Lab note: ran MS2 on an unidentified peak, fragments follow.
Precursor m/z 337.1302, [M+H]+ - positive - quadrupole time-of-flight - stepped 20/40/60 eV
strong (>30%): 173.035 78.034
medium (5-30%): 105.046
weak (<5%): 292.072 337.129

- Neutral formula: C18H16N4O3
- Report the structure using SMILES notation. C(=O)(Nc1cccc(C(=O)N(C)C)c1)c1cnc2ccccn2c1=O
